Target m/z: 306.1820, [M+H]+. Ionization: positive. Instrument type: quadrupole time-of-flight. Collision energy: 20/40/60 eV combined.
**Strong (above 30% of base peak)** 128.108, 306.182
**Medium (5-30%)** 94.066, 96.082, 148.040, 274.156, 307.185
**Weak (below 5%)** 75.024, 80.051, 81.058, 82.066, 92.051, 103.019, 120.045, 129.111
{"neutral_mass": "305.1739", "precursor_ion": "C16H24N3O3+", "fragments": "274.156 C15H20N3O2+, 148.040 C8H6NO2+, 128.108 C7H14NO+, 96.082 C6H10N+, 94.066 C6H8N+", "neutral_losses": "CH4O (methanol) to 274.156", "formula": "C16H23N3O3", "rdbe": "7", "groups": "amide; methoxy; tertiary amine; benzene ring; pyrrolidine", "smiles": "COC1CC(CN(C)C(=O)c2cccc(C(N)=O)c2)N(C)C1"}
